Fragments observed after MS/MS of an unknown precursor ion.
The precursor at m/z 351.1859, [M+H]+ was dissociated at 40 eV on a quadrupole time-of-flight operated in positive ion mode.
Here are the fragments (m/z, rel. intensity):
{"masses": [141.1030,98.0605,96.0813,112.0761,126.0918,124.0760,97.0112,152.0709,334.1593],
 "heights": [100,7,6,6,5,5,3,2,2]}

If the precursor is [M+H]+, then M = 351.1859 - 1.0073 = 350.1786 Da.
Taking C17H26N4O2S from the 43 candidates at 10 ppm (+2.8 ppm error, RDBE 7).
Consistent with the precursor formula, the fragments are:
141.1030 C7H13N2O+, loss of C10H14N2OS
126.0918 C7H12NO+, loss of C10H15N3OS
124.0760 C7H10NO+, loss of C10H17N3OS
112.0761 C6H10NO+, loss of C11H17N3OS
98.0605 C5H8NO+, loss of C12H19N3OS
96.0813 C6H10N+, loss of C11H17N3O2S
Fragment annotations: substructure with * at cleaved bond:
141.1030 *CN1CCC(C(N)=O)CC1
96.0813 *CN1CCC(*)CC1
Hence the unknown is C(=O)(CN1CCC(C(N)=O)CC1)N1CCN(Cc2ccsc2)CC1, corresponding to C17H26N4O2S.
Similar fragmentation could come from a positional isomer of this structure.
